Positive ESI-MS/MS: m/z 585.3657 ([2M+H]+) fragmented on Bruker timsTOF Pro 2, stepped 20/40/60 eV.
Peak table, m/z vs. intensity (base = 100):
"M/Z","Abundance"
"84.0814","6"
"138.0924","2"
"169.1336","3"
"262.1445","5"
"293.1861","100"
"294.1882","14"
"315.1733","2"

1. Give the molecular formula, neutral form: C16H24N2O3
2. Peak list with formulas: 293.1861 C16H25N2O3+; 262.1445 C15H20NO3+; 169.1336 C9H17N2O+; 84.0814 C5H10N+
3. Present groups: amide; methoxy; secondary amine; benzene ring; piperidine
4. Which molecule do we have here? 3-(2-methoxyphenoxy)-1-[3-(methylamino)piperidin-1-yl]propan-1-one
5. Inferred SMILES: c1ccc(OCCC(=O)N2CCCC(NC)C2)c(OC)c1
